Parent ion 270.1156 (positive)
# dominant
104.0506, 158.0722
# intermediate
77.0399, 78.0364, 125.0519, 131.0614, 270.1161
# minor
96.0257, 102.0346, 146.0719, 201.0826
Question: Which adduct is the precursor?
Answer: [M+H]+
Question: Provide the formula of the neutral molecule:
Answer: C14H12FN5
Question: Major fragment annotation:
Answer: 158.0722 C9H8N3+, 125.0519 C6H6FN2+, 104.0506 C7H6N+, 77.0399 C6H5+
Question: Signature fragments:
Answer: 77.0399 = phenyl
Question: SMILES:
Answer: Fc1cccnc1NCc1ccc(-n2cncn2)cc1
Question: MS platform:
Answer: Bruker timsTOF Pro 2
Question: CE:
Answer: stepped 20/40/60 eV
Question: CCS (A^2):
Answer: 163.2
